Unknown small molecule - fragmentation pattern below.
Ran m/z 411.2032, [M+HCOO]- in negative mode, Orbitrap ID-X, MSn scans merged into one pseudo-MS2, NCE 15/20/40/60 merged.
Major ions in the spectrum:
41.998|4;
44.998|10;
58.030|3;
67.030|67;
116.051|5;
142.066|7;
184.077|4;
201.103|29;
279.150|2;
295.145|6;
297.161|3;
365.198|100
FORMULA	C21H26N4O2
SMILES	O=C(CCCc1c[nH]c2ccccc12)NC1CC(Cn2ccnc2)CC1O
